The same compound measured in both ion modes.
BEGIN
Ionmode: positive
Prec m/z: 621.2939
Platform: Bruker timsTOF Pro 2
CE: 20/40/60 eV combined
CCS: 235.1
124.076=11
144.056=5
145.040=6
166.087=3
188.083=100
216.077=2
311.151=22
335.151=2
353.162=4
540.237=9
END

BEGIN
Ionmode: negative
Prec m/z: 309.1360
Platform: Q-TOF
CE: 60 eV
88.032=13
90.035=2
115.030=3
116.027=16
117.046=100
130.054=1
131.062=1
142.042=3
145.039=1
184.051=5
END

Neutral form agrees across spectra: 310.1433 from 621.2939 as [2M+H]+, 310.1433 from 309.1360 as [M-H]-.
{"formula": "C17H18N4O2", "fragments": "from the [M-H]- precursor, 184.051 C10H6N3O-, 117.046 C7H5N2-, 88.032 C7H4-", "smiles": "Cn1cccc1C1COCCN1C(=O)c1n[nH]c2ccccc12"}
